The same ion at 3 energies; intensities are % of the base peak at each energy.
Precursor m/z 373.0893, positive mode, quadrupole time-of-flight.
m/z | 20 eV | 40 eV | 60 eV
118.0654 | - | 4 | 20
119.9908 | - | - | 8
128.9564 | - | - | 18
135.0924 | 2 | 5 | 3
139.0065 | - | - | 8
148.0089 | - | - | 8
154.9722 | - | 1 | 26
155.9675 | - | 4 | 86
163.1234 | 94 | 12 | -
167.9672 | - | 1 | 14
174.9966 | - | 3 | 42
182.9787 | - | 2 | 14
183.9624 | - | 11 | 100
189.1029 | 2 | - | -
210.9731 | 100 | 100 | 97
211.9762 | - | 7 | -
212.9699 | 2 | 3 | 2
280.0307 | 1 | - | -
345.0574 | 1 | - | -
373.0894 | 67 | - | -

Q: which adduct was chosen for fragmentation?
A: [M+H]+
Q: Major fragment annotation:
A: 210.9731 C8H4ClN2OS+, 182.9787 C7H4ClN2S+, 174.9966 C8H3N2OS+, 167.9672 C7H3ClNS+, 163.1234 C10H15N2+, 118.0654 C8H8N+
Q: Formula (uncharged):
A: C18H17ClN4OS
Q: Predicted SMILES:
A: O=C(c1c[nH]nc1-c1ccc(Cl)s1)N1CCC(Nc2ccccc2)C1
